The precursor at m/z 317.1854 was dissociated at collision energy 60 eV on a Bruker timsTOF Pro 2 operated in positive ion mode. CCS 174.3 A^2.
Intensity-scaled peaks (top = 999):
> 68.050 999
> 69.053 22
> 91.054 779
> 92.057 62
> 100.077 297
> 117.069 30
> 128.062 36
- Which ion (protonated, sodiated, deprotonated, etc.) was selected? [M+H]+
- Top-ranked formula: C18H24N2O3
- 2D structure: COC1CC(C(N)=O)N(C(=O)CC2CC(c3ccccc3)C2)C1
